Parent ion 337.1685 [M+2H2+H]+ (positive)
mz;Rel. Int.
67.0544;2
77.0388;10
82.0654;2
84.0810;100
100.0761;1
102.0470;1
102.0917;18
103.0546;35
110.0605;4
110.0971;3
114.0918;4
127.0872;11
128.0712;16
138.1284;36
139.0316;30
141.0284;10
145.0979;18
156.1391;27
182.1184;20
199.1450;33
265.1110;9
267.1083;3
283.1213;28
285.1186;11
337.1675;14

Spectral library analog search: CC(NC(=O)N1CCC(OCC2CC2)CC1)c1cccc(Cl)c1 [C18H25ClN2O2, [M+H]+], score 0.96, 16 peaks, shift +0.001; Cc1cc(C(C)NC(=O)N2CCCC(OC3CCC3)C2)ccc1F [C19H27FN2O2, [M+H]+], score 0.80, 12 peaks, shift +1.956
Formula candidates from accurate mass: C16H20N4O2S (-2.3 ppm), C8H19ClF2N8O2 (+3.5 ppm), C9H20N10S2 (-4.4 ppm), C13H27ClFO4P (-6.1 ppm), C12H26Cl2N2O4 (+8.9 ppm); 68 CHNOPSFCl formulas within 10 ppm
Which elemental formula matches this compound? C16H20N4O2S
Exercise: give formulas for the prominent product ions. 285.1186 C15H17N4S+, 139.0316 C6H7N2S+, 103.0546 C8H7+, 84.0810 C5H10N+, 77.0388 C6H5+
Neutral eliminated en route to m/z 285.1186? CH8O2
Anything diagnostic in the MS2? 77.0388 = phenyl
Give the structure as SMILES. CN1CC(CNc2ncccc2S(N)(=O)=O)Cc2ccccc21
Substance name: 2-{[(1-methyl-1,2,3,4-tetrahydroquinolin-3-yl)methyl]amino}pyridine-3-sulfonamide
Which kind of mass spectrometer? Bruker timsTOF Pro 2
Energy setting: stepped 20/40/60 eV
CCS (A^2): 186.8
